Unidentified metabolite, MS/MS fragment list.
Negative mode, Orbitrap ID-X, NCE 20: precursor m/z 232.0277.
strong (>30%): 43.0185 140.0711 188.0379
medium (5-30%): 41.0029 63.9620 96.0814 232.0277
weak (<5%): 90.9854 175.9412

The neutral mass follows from [M-H]- as 232.0277 + 1.0073 = 233.0350 Da.
Neutral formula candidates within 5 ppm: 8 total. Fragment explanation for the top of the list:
C9H4FN5O2 +0.3 ppm, 46%
C10H8N3O2P -1.9 ppm, 46%
C6H13F2NO2S2 -2.6 ppm, 58%
C8H11NO5S -3.5 ppm, 99%
Second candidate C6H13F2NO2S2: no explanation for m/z 140.0711. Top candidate C8H11NO5S: C7H10NO2-.
Most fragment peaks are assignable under C8H11NO5S, so it is kept (-3.5 ppm, RDBE 4).
Fragment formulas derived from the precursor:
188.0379 C7H10NO3S-, loss of carbon dioxide (CO2)
140.0711 C7H10NO2-, loss of CO3S
96.0814 C6H10N-, loss of C2O5S
90.9854 C2H3O2S-, loss of C6H7NO3
63.9620 O2S-, loss of C8H10NO3
43.0185 C2H3O-, loss of C6H7NO4S
41.0029 C2HO-, loss of C6H9NO4S
Compound: Sulbactam. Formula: C8H11NO5S. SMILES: CC1(C)C(C(=O)O)N2C(=O)CC2S1(=O)=O.
Classification: Organic acids and derivatives > Carboxylic acids and derivatives > Amino acids, peptides, and analogues
